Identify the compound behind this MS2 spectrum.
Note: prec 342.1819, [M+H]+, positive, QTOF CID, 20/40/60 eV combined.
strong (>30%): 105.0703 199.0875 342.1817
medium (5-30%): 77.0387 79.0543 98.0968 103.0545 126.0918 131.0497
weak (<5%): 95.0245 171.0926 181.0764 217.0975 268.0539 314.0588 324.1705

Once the [M+H]+ adduct is accounted for, M = 342.1819 - 1.0073 = 341.1746 Da.
My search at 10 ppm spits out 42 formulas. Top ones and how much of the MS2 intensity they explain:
C12H23N9OS 0.0 ppm, 67%
C19H23N3O3 +2.0 ppm, 99%
C14H24ClN7O +4.5 ppm, 67%
C13H24N7O2P +5.0 ppm, 67%
Fragment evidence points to C19H23N3O3; deviation +2.0 ppm, 10 rings plus double bonds.
Reading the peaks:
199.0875 C12H11N2O+, loss of C7H13NO2
126.0918 C7H12NO+, loss of C12H12N2O2
105.0703 C8H9+, loss of C11H15N3O3
103.0545 C8H7+, loss of C11H17N3O3
79.0543 C6H7+, loss of C13H17N3O3
Bond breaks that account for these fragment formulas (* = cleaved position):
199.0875 *C(=O)c1ccn(CCc2ccccc2)n1
105.0703 *CCc1ccccc1
103.0545 *CCc1ccccc1
79.0543 *c1ccccc1
Top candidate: 6-methyl-1-[1-(2-phenylethyl)-1H-pyrazole-3-carbonyl]piperidine-3-carboxylic acid, C19H23N3O3, SMILES CC1CCC(C(=O)O)CN1C(=O)c1ccn(CCc2ccccc2)n1
